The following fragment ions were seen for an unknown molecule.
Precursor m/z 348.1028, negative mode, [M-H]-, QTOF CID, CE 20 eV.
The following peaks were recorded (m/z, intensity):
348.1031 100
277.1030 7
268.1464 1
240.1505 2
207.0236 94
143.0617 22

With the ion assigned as [M-H]-, the free molecule has mass 348.1028 + 1.0073 = 349.1101.
Formula: C16H19N3O4S, +1.3 ppm, RDBE 9 (one of 85 candidates at 10 ppm).
So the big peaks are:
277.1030 C14H17N2O2S-, loss of C2HNO2
207.0236 C9H7N2O2S-, loss of C7H11NO2
143.0617 C9H7N2-, loss of C7H11NO4S
With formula C16H19N3O4S, the structure that explains the spectrum is CC1CCCN(S(=O)(=O)c2cnn(-c3ccccc3)c2)C1C(=O)O.
